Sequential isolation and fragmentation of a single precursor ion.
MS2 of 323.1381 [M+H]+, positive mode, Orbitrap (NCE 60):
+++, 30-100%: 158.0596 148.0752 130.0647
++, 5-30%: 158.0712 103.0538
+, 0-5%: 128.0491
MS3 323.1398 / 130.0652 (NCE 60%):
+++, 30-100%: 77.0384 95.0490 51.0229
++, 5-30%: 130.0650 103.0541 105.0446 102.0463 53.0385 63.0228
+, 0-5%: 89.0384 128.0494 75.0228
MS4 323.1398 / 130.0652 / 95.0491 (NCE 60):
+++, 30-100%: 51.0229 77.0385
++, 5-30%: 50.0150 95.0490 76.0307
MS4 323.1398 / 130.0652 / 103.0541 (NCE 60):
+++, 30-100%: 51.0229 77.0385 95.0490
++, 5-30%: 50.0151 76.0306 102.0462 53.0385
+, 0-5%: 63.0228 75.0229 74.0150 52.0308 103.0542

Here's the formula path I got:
C19H19N2O3+, minus C10H11NO3 gives C9H8N+, minus CHN gives C8H7+
What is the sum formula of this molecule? C19H18N2O3. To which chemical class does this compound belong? Organic acids and derivatives / Carboxylic acids and derivatives. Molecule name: EiM08-36796. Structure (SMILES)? Cn1ccc2cc(C(=O)NC(Cc3ccccc3)C(=O)O)ccc21.
